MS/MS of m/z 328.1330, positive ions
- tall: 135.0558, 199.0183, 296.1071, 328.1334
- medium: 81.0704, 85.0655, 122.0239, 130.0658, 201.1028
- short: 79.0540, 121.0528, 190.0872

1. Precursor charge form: [M+H]+
2. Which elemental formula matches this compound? C14H21N3O4S
3. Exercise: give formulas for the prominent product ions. 296.1071 C13H18N3O3S+, 199.0183 C7H7N2O3S+, 81.0704 C6H9+
4. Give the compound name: N-(1-cyclopropyl-1-methoxypropan-2-yl)-6-(methylsulfamoyl)pyridine-3-carboxamide
5. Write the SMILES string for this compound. CNS(=O)(=O)c1ccc(C(=O)NC(C)C(OC)C2CC2)cn1
6. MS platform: Bruker timsTOF Pro 2
7. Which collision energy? 20/40/60 eV combined
8. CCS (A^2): 184.8
